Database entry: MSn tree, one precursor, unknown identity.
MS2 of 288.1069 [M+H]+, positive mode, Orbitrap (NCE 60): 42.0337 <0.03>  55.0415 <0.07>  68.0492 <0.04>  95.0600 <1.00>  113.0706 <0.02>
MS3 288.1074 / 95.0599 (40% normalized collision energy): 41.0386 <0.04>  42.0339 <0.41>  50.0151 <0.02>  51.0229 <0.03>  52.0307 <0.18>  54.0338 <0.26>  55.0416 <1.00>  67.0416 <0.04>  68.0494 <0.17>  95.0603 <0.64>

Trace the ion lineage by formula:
C11H13F3N5O+, minus C6H6F3N3O gives C5H7N2+
What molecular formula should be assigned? C11H12F3N5O. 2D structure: Cn1ccc(CNC(=O)c2cc(C(F)(F)F)n(C)n2)n1. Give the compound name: 1-methyl-N-[(1-methyl-1H-pyrazol-3-yl)methyl]-5-(trifluoromethyl)-1H-pyrazole-3-carboxamide.
